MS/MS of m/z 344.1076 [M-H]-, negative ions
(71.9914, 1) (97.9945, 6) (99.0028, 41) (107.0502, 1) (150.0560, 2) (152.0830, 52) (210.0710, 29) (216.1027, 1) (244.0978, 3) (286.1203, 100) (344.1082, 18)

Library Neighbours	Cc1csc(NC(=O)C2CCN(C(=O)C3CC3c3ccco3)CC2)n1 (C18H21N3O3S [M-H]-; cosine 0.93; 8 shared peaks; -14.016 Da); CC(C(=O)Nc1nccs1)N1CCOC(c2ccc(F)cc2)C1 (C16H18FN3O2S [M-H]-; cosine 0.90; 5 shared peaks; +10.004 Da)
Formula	C17H19N3O3S
Groups	amide, piperidine, furan, thiazole
Smiles	n1ccsc1NC(=O)C1CCN(C(=O)C2CC2c2ccco2)CC1
Instrument	Bruker timsTOF Pro 2
Collision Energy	40 eV
Ccs	190.3
